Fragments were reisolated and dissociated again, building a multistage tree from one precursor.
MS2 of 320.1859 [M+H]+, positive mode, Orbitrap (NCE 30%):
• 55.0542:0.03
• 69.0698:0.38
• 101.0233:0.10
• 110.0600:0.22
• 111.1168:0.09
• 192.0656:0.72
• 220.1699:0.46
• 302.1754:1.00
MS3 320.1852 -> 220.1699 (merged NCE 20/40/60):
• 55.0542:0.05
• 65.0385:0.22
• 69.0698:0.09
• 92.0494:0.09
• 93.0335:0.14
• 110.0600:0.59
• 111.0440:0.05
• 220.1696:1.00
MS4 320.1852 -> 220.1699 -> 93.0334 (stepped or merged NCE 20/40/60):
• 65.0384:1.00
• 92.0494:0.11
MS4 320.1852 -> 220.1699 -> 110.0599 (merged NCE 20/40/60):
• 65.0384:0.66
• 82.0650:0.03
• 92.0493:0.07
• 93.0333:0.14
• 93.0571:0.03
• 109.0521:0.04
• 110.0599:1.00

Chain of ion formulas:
C18H26NO4+ -(C4H4O3)-> C14H22NO+ -(C8H17N)-> C6H5O+
C18H26NO4+ -(C4H4O3)-> C14H22NO+ -(C8H14)-> C6H8NO+
Determine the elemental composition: C18H25NO4
Output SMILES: O=C(O)CCC(=O)Nc1ccc(OCCC2CCCCC2)cc1
Molecule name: 4-[4-(2-cyclohexylethoxy)anilino]-4-oxobutanoic acid
